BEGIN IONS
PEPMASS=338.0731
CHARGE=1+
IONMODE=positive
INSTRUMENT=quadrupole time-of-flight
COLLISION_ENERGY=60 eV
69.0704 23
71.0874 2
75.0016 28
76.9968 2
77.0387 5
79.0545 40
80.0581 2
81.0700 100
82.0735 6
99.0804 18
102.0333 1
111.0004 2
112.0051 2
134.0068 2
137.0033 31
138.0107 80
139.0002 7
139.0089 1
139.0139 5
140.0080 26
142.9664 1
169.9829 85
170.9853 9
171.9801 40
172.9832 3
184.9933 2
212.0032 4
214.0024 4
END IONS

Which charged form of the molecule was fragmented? [M+H]+
Formula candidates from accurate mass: C15H16ClN3O2S (+1.9 ppm), C13H9F6N3O (+2.5 ppm), C9H18ClF2N3O4S (-4.9 ppm), C16H8F5N3 (+5.9 ppm), C10H14ClF2N7S (-8.8 ppm); 95 CHNOPSFCl formulas within 10 ppm
Formula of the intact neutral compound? C15H16ClN3O2S
What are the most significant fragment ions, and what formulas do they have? 212.0032 C8H7ClN3S+; 99.0804 C6H11O+; 81.0700 C6H9+; 79.0545 C6H7+; 77.0387 C6H5+; 69.0704 C5H9+
Fingerprint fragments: 77.0387 = phenyl
Equivalents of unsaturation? 9
Assigned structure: CC1(C(=O)Nc2nc(-c3cccc(Cl)c3)ns2)CCOCC1
